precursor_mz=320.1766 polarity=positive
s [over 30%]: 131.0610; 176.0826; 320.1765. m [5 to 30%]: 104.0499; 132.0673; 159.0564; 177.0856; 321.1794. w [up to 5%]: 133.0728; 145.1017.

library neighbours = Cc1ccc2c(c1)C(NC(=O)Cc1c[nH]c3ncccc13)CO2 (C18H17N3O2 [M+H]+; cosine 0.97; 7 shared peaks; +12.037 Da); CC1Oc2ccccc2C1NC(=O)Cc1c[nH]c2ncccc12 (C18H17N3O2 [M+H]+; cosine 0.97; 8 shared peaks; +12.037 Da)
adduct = [M+H]+
candidate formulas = C9H24ClF2N7O (-1.8 ppm), C12H23ClFN7 (+1.8 ppm), C20H21N3O (+2.7 ppm), C15H27FNO3P (-6.1 ppm); 22 CHNOPSFCl formulas within 10 ppm
formula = C20H21N3O
groups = amide; benzene ring; pyridine
smiles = CC1(NC(=O)Cc2c[nH]c3ncccc23)CCCc2ccccc21
instrument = Bruker timsTOF Pro 2
collision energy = 20/40/60 eV combined
ccs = 183.6
